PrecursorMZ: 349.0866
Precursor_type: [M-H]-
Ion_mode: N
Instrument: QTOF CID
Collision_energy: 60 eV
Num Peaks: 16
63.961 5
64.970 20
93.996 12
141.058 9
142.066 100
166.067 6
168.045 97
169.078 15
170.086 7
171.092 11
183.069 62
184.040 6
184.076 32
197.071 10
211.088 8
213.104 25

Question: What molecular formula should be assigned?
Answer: C16H18N2O5S
Question: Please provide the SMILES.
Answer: CC(=O)Nc1ccc(S(=O)(=O)N(C)CCC(=O)O)c2ccccc12
